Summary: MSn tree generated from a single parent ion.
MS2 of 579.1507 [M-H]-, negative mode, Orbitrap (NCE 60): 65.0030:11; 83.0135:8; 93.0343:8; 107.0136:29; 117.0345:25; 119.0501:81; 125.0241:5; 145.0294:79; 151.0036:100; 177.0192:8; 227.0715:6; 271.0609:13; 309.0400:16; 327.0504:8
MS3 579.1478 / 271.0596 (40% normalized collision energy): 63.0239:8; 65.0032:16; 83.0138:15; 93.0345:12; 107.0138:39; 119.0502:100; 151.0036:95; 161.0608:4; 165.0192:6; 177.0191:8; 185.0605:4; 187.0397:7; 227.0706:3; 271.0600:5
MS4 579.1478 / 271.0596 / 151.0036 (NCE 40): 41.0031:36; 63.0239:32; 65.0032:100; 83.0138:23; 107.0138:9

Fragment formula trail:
C30H27O12-, minus C15H16O7 gives C15H11O5-, minus C8H8O gives C7H3O4-
1. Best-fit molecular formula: C30H28O12
2. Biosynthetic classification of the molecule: Shikimates and Phenylpropanoids > Flavonoids > Flavanones
3. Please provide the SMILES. O=C(C=Cc1ccc(O)cc1)OC1C(O)C(CO)OC(Oc2cc(O)c3c(c2)OC(c2ccc(O)cc2)CC3=O)C1O
4. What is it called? 7-[3-O-(4-Hydroxycinnamoyl)-beta-D-glucopyranosyloxy]-4',5-dihydroxyflavanone
5. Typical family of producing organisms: Euphorbiaceae
